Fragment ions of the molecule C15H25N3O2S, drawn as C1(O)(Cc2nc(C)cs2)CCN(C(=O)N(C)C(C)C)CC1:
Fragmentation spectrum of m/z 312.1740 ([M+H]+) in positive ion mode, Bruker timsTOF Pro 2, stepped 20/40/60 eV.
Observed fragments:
312.1741 : 0.18 = C15H26N3O2S+
294.1638 : 0.59 = C15H24N3OS+
239.0852 : 0.24 = C11H15N2O2S+
221.0746 : 0.25 = C11H13N2OS+
195.0955 : 0.39 = C10H15N2S+
178.0688 : 0.26 = C10H12NS+
166.0687 : 1.00 = C9H12NS+
164.0529 : 0.11 = C9H10NS+
151.0450 : 0.12 = C8H9NS+
150.0375 : 0.09 = C8H8NS+
112.0219 : 0.14 = C5H6NS+
100.0761 : 0.31 = C5H10NO+
CCS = 170.2
